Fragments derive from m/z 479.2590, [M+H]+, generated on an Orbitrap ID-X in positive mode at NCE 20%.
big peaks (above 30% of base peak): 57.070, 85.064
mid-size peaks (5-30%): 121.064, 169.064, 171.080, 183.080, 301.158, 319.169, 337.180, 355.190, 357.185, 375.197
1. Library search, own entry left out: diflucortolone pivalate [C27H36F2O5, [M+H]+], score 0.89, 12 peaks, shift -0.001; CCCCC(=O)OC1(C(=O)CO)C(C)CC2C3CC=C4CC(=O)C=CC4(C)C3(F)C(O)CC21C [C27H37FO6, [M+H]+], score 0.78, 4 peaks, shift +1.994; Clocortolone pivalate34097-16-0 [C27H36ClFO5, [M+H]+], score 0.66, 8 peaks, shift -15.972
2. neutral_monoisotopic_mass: 478.2531
3. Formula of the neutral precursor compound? C27H36F2O5
4. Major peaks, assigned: 375.197 C22H28FO4+, 355.190 C22H27O4+, 337.180 C22H25O3+, 121.064 C8H9O+, 85.064 C5H9O+, 57.070 C4H9+
5. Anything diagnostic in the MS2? 57.070 = butyl cation
6. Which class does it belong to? Steroids and steroid derivatives / Pregnane steroids
7. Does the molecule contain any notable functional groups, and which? ester; ketone; alcohol; steroid-type tetracycle
8. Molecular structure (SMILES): CCCCC(=O)OCC(=O)C1C(C)CC2C3CC(F)C4=CC(=O)C=CC4(C)C3(F)C(O)CC21C
9. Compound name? diflucortolone valerate
